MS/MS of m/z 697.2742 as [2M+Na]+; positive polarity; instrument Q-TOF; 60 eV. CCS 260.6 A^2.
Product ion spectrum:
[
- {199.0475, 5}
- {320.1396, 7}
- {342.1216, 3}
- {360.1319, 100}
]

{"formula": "C19H19N3O3", "smiles": "c1cccc2c1OCCN(C(=O)c1nn(C)c3ccccc13)C2CO"}
